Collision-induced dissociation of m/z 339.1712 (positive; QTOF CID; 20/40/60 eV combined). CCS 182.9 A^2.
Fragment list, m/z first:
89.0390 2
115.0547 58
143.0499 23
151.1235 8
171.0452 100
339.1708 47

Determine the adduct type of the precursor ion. [M+H]+
Best-fit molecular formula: C20H22N2O3
Write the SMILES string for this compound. C(=O)(c1cccc(-c2ccoc2)c1)N1CCC(N2CCCC2=O)CC1
